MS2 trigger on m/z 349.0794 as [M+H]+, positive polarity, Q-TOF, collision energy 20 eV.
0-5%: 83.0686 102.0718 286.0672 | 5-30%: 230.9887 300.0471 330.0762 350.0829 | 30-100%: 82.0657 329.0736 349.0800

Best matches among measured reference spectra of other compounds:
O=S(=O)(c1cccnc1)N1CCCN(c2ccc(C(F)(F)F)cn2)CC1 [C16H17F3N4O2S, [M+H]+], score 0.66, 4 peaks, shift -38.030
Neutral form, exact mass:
348.0711
Which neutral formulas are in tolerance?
C14H18ClFN2O3S (+3.0 ppm), C14H13ClN6O3 (-4.7 ppm), C17H17ClN2O2S (+6.3 ppm), C17H14F2N2O2S (-6.6 ppm); 119 CHNOPSFCl formulas within 10 ppm
Molecular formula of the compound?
C14H18ClFN2O3S
Main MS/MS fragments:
329.0736 C14H18ClN2O3S+, 300.0471 C13H15ClNO3S+, 230.9887 C9H8ClO3S+, 82.0657 C5H8N+
Which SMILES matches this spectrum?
CCS(=O)(=O)c1ccc(Cl)c(C(=O)NC2CCNCC2F)c1
